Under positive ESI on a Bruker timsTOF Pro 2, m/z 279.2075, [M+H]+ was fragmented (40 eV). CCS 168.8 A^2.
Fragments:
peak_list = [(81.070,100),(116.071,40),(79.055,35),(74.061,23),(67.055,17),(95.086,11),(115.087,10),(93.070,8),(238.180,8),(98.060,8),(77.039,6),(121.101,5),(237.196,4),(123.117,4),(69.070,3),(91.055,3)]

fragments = 81.070 C6H9+; 79.055 C6H7+; 74.061 C3H8NO+
formula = C16H26N2O2
smiles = CC(=O)N1CC(NC(=O)CC(C2CCC2)C2CCC2)C1
